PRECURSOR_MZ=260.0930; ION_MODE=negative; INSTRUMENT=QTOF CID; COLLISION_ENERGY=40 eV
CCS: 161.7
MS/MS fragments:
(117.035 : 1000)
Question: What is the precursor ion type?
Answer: [M-H]-
Question: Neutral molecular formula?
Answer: C14H15NO4
Question: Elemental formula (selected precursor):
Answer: C14H14NO4-
Question: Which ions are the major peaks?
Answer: 117.035 C8H5O-
Question: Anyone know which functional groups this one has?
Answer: carboxylic acid, amide, benzene ring, furan
Question: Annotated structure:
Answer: CC(CCC(=O)O)NC(=O)c1coc2ccccc12
Question: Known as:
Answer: 4-[(1-benzofuran-3-yl)formamido]pentanoic acid
